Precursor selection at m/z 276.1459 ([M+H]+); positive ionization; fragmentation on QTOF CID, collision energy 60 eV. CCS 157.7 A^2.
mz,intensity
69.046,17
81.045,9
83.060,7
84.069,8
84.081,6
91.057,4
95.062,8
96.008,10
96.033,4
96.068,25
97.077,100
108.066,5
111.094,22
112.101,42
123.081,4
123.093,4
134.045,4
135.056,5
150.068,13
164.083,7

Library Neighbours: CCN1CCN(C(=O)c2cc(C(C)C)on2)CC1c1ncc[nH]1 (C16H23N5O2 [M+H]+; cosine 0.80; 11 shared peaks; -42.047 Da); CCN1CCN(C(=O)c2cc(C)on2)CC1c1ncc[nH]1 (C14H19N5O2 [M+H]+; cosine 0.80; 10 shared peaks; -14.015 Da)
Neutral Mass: 275.1382
Formula: C13H17N5O2
Fragments: 112.101 C6H12N2+; 111.094 C6H11N2+; 97.077 C5H9N2+; 96.068 C5H8N2+; 69.046 C3H5N2+
Smiles: CCN1CCN(C(=O)c2ccon2)CC1c1ncc[nH]1
